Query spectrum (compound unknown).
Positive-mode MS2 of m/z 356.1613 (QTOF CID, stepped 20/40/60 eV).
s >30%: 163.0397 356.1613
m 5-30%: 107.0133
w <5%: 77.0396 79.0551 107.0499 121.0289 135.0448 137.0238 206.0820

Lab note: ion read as [M+H]+, so M = 356.1613 - 1.0073 = 355.1540 Da.
Mass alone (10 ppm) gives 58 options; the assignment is C19H21N3O4, error +2.3 ppm, RDBE 11.
Can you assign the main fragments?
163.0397 C9H7O3+, loss of C10H15N3O
107.0499 C7H7O+, loss of C12H15N3O3
107.0133 C6H3O2+, loss of C13H19N3O2
Everything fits 1-(2,3-dihydro-1,4-benzodioxine-5-carbonyl)-4-(4-methoxypyridin-2-yl)piperazine, C19H21N3O4, SMILES COc1ccnc(N2CCN(C(=O)c3cccc4c3OCCO4)CC2)c1.
